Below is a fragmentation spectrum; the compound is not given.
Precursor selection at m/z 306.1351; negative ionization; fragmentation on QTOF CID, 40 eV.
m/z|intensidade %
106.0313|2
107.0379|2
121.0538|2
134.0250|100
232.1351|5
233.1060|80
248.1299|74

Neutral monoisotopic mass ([M-H]-): 306.1351 + 1.0073 = 307.1424 Da
10 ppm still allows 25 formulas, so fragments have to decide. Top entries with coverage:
C16H21NO5 +1.3 ppm, 100%
C14H26FNOS2 -5.2 ppm, 99%
C14H18FN5O2 -6.8 ppm, 100%
C7H20F3N7OS +7.0 ppm, 99%
Coverage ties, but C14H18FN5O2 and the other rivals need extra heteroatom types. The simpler C16H21NO5 is right (+1.3 ppm; RDBE 7).
Annotated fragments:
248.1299 C14H18NO3-, loss of C2H2O2
233.1060 C13H15NO3-, loss of C3H5O2
232.1351 C14H18NO2-, loss of C2H2O3
134.0250 C7H4NO2-, loss of C9H16O3
Putative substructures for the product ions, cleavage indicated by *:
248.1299 *Oc1ccc(N(C)C(=O)C2CCCOC2C)cc1
232.1351 *c1ccc(N(C)C(=O)C2CCCOC2C)cc1
Final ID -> CC1OCCCC1C(=O)N(C)c1ccc(OCC(=O)O)cc1 | C16H21NO5
